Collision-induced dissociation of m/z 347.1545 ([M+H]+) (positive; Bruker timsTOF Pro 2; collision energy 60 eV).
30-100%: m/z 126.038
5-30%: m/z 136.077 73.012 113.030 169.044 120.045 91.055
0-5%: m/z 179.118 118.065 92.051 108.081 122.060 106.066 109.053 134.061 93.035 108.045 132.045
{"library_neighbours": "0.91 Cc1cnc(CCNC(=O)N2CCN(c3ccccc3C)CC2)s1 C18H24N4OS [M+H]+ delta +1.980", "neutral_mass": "346.1463", "formula": "C17H22N4O2S", "fragments": "136.077 C8H10NO+; 126.038 C6H8NS+; 113.030 C5H7NS+", "smiles": "Cc1cnc(CCNC(=O)N2CCN(c3ccccc3O)CC2)s1"}
